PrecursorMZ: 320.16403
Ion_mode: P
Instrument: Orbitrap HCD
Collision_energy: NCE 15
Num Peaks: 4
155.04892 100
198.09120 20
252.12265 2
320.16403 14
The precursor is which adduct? [M+H]+. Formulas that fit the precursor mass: C21H21NO2 (-1.5 ppm), C12H23FN5O2P (-1.8 ppm), C16H21F4NO (+2.6 ppm), C14H26FN3S2 (+4.8 ppm); 15 CHNOPSFCl formulas within 5 ppm. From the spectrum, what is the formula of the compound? C21H21NO2. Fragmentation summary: 198.09120 C13H12NO+; 155.04892 C11H7O+.
